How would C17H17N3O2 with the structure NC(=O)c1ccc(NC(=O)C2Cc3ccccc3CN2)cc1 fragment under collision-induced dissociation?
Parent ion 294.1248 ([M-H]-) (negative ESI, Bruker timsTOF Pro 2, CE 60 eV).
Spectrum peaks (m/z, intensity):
{"peaks": [[92.051, 100], [117.045, 59], [135.056, 34]]}
Collision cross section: 175.3
